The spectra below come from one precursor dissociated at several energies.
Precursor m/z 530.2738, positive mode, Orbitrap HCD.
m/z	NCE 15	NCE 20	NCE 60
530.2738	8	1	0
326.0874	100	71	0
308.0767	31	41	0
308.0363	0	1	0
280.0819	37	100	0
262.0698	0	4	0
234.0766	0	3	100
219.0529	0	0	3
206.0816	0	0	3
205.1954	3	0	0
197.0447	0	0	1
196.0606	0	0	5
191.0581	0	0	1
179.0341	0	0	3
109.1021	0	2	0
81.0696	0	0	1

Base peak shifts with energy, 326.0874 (C14H16NO8+) first, then 234.0766 (C12H12NO4+) at the top of the ramp.
State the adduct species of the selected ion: [M+H]+. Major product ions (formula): 326.0874 C14H16NO8+, 308.0767 C14H14NO7+, 280.0819 C13H14NO6+, 234.0766 C12H12NO4+. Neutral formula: C29H39NO8. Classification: Carboxylic acids and derivatives / Amino acids, peptides, and analogues. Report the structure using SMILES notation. COc1cc2c(c(O)c1OCC=C(C)CCC=C(C)CCC=C(C)C)CN(C(CCC(=O)O)C(=O)O)C2=O.
